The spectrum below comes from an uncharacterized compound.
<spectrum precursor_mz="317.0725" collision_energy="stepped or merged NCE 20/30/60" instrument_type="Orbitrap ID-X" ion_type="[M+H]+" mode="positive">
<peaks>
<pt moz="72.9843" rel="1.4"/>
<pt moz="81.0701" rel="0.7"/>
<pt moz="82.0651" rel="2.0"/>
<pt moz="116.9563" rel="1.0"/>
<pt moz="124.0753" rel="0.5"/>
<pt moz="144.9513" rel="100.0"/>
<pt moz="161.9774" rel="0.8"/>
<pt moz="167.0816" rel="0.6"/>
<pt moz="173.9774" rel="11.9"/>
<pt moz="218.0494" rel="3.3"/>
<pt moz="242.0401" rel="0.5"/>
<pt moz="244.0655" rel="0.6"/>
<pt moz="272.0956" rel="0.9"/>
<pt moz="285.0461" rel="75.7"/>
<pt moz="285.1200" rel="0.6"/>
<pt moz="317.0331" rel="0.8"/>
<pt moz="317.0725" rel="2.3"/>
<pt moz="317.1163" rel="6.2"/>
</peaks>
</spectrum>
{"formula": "C13H17ClN2O3S", "groups": "amide; methoxy; carbamate; piperidine; thiophene; aryl chloride", "smiles": "COC(=O)N1CCC(CNC(=O)c2ccc(Cl)s2)CC1"}
